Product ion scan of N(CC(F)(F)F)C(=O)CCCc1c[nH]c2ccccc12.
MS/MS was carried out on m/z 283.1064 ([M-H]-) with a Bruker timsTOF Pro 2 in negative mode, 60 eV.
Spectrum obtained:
LARGE (> 30 %): 116.0508 [C8H6N-] 68.9966 [CF3-] 156.0810 [C11H10N-]. MEDIUM (5–30 %): 166.0655 [C12H8N-] 128.0500 [C9H6N-] 141.0459 142.0658 [C10H8N-] 155.0731.
CCS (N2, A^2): 154.9
